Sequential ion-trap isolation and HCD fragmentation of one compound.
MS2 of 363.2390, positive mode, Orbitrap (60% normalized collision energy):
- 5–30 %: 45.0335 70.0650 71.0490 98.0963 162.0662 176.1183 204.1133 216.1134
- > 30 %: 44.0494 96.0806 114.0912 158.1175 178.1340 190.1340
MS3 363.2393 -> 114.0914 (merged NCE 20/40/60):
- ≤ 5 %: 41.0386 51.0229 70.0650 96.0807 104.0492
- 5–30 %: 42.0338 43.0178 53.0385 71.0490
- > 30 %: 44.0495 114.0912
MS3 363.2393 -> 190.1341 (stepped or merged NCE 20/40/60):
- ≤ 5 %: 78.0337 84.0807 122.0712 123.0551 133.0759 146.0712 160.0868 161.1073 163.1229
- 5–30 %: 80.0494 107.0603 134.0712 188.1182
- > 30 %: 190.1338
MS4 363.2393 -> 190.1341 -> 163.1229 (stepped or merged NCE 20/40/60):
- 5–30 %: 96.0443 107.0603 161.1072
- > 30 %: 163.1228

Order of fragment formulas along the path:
C19H31N4O3+ -(C13H19N3O2)-> C6H12NO+
C19H31N4O3+ -(C8H15NO3)-> C11H16N3+ -(CHN)-> C10H15N2+
1. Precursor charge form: [M+H]+
2. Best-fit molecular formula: C19H30N4O3
3. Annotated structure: O=C(CN1CCC(OCCO)CC1)Nc1ccc(N2CCCCC2)nc1
